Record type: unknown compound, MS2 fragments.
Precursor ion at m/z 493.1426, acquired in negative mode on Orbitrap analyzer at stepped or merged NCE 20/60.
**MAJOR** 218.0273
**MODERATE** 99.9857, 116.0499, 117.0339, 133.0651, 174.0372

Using [M-H]-, the arithmetic 493.1426 + 1.0073 gives 494.1499 Da for M.
Formula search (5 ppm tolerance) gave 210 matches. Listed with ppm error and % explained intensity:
C21H26F4N2O5S 0.0 ppm, 100%
C27H27FN2O2S2 +0.2 ppm, 100%
C20H27N6O5PS -0.5 ppm, 100%
C26H26N2O6S -2.6 ppm, 100%
Tied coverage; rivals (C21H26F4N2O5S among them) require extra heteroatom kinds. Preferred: C26H26N2O6S, -2.6 ppm, RDBE 15.
My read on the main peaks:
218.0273 C11H8NO2S-, loss of C15H17NO4
133.0651 C9H9O-, loss of C17H16N2O5S
117.0339 C8H5O-, loss of C18H20N2O5S
116.0499 C8H6N-, loss of C18H19NO6S
99.9857 C3H2NOS-, loss of C23H23NO5
Structural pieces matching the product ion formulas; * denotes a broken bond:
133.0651 *Oc1ccc2c(c1)CCC2
Q: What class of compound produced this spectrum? Carboxylic acids and derivatives / Amino acids, peptides, and analogues
Record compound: Carindacillin [C26H26N2O6S] CC1(C)SC2C(NC(=O)C(C(=O)Oc3ccc4c(c3)CCC4)c3ccccc3)C(=O)N2C1C(=O)O
